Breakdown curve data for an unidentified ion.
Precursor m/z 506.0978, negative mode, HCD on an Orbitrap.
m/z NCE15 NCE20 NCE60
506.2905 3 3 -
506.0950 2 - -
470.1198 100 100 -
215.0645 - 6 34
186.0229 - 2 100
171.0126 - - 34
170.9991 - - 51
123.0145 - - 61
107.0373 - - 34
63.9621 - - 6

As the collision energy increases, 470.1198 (C23H24N3O4S2-) gives way to 186.0229 (C7H8NO3S-) as the dominant ion.
Q: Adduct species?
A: [M+Cl]-
Q: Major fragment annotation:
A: 470.1198 C23H24N3O4S2-; 215.0645 C12H11N2S-; 186.0229 C7H8NO3S-; 171.0126 C7H7O3S-; 123.0145 C6H5NS-
Q: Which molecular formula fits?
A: C23H25N3O4S2
Q: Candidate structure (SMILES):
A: COc1ccc(S(=O)(=O)NCCCC(=O)Nc2ccc(Sc3ccc(N)cc3)cc2)cc1
Q: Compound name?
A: BI-6C9
